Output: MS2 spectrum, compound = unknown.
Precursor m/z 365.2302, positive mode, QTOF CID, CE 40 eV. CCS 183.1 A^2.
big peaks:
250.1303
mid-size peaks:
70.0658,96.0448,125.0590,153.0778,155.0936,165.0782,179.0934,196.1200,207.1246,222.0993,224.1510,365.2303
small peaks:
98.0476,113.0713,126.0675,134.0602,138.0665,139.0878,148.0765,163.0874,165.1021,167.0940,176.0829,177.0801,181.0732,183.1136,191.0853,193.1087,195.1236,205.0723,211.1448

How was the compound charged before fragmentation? [M+H]+
Top-ranked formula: C17H28N6O3
Deduced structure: CN(Cc1cc(=O)[nH]c(N)n1)C1CCN(C(=O)NCC2CCCCO2)C1
